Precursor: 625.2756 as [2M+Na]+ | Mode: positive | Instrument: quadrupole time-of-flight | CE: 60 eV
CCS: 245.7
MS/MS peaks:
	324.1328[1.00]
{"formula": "C16H19N3O3", "precursor_ion": "C32H38N6NaO6+", "fragments": "324.1328 C16H19N3NaO3+"}
